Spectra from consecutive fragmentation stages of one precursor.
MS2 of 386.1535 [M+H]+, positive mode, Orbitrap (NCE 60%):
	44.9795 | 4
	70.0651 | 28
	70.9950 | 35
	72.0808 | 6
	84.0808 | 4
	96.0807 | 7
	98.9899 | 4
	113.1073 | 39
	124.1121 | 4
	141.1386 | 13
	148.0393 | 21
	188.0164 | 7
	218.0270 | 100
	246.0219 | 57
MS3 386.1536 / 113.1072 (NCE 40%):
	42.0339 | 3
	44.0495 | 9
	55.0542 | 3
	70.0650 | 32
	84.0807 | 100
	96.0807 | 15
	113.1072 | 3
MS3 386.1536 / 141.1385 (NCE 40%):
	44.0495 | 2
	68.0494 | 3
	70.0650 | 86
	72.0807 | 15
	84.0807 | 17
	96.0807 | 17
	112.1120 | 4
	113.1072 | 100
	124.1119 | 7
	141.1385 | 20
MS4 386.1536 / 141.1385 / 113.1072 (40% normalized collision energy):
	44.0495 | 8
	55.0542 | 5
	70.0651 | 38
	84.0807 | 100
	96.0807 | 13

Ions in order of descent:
C20H24N3O3S+, minus C14H11NO3S gives C6H13N2+
C20H24N3O3S+, minus C12H7NO3S gives C8H17N2+, minus C2H4 gives C6H13N2+
Formula: C20H23N3O3S
Smiles: O=C(Cc1csc(-c2ccc3c(c2)OCO3)n1)N1CCC(N2CCCC2)C1
